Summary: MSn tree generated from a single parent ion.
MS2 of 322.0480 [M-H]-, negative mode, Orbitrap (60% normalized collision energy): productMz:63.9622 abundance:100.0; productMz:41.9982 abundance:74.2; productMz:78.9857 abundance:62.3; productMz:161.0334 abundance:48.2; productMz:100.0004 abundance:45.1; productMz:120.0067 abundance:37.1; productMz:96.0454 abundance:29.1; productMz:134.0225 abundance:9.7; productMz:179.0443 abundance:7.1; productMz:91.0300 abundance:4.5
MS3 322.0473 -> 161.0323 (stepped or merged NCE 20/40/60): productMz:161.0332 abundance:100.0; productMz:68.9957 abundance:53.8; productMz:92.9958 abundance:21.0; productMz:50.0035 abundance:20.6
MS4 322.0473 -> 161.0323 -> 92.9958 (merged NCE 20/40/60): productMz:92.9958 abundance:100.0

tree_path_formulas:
C11H11F3N3O3S- -(C5H7NO3S)-> C6H4F3N2-
FORMULA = C11H12F3N3O3S
SMILES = Cc1nc(C(=O)NC2CCS(=O)(=O)C2)cc(C(F)(F)F)n1
